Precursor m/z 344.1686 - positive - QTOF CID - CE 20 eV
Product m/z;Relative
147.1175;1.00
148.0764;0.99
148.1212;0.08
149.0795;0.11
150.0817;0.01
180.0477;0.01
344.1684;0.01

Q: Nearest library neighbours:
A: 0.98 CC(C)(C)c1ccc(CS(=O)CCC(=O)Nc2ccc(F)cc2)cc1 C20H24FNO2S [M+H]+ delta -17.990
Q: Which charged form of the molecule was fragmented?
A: [M+H]+
Q: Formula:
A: C20H25NO2S
Q: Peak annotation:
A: 148.0764 C9H10NO+, 147.1175 C11H15+
Q: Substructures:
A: amide, benzene ring
Q: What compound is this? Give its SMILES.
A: CC(C)(C)c1ccc(CS(=O)CCC(=O)Nc2ccccc2)cc1
